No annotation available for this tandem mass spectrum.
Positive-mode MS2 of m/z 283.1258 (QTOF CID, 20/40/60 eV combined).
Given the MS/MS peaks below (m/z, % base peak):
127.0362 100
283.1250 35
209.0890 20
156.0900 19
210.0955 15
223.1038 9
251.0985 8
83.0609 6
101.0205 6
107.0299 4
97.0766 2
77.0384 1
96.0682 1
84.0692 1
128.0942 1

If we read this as [M+H-CH3OH]+, the neutral should be 283.1258 + 31.0189 = 314.1447 Da.
39 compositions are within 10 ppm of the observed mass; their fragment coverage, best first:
C15H20F2N2O3 +1.7 ppm, 100%
C9H21F2N6O2P +5.0 ppm, 98%
C9H22N4O8 +3.1 ppm, 94%
C10H18N8O4 -1.2 ppm, 90%
Highest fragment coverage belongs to C15H20F2N2O3, which deviates by +1.7 ppm and has RDBE 6.
Key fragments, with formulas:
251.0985 C13H13F2N2O+, loss of methanol (CH4O)
223.1038 C12H13F2N2+, loss of C2H4O2
209.0890 C11H11F2N2+, loss of C3H6O2
156.0900 C7H12N2O2+, loss of C7H5F2
127.0362 C7H5F2+, loss of C7H12N2O2
83.0609 C4H7N2+, loss of C10H10F2O2
Substructure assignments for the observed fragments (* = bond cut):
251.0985 *C(*)C(=O)N1CCN(Cc2c(F)cccc2F)CC1
209.0890 *N1CCN(Cc2c(F)cccc2F)CC1
127.0362 *Cc1c(F)cccc1F
83.0609 *N1CCN(*)CC1
Correct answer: COC(OC)C(=O)N1CCN(Cc2c(F)cccc2F)CC1 with formula C15H20F2N2O3
